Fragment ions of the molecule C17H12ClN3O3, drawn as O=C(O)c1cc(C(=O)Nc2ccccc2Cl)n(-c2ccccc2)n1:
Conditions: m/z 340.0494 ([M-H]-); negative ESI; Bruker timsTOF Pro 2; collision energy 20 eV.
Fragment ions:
MZ=187.051|INT=100 C10H7N2O2-
MZ=143.061|INT=62 C9H7N2-
MZ=340.050|INT=22 C17H11ClN3O3-
MZ=296.060|INT=18 C16H11ClN3O-
MZ=116.051|INT=7
MZ=159.056|INT=7 C9H7N2O-
MZ=260.083|INT=5 C16H10N3O-
MZ=232.088|INT=4 C15H10N3-
